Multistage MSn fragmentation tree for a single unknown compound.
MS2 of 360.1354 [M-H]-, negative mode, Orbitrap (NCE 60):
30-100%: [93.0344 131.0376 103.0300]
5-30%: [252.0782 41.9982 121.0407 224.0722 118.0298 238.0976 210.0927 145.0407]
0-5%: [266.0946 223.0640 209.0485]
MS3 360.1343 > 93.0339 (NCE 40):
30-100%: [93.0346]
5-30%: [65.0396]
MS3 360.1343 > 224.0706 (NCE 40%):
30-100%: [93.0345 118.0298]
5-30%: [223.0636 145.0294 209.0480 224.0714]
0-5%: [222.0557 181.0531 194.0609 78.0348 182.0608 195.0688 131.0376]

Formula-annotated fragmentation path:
C21H18N3O3- -(C15H13N3O2)-> C6H5O-
C21H18N3O3- -(C7H8N2O)-> C14H10NO2-
Formula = C21H19N3O3
Smiles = COc1ccc(C=NNC(=O)c2cccnc2)cc1COc1ccccc1
